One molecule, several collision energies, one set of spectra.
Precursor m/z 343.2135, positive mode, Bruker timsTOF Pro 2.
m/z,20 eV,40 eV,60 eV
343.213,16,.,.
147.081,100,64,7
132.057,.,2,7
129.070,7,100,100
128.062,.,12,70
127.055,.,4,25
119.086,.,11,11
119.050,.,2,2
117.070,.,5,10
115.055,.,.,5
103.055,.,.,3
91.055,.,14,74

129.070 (C10H9+) becomes the base peak at high energy, while 147.081 (C10H11O+) holds that role at low energy.
{"adduct": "[M+H]+", "fragments": "147.081 C10H11O+, 129.070 C10H9+, 128.062 C10H8+, 127.055 C10H7+, 119.086 C9H11+, 117.070 C9H9+, 91.055 C7H7+", "formula": "C19H26N4O2", "smiles": "CCCc1ccccc1C(=O)N1CCC(c2n[nH]c(=O)n2CC)CC1"}
